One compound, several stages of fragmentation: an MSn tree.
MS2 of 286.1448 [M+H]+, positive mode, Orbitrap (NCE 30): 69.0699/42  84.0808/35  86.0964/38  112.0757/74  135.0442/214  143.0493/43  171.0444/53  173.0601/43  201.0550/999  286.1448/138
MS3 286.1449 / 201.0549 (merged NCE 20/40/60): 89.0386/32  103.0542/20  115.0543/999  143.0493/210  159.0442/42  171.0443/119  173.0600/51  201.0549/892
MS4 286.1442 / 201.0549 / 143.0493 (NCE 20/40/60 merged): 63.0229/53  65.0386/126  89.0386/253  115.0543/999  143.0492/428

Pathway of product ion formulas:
C17H20NO3+, minus C5H11N gives C12H9O3+, minus C2H2O2 gives C10H7O+
- Elemental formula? C17H19NO3
- Predicted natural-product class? Alkaloids / Lysine alkaloids / Piperidine alkaloids
- Identify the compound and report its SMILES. O=C(C=CC=Cc1ccc2c(c1)OCO2)N1CCCCC1
- Name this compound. piperine
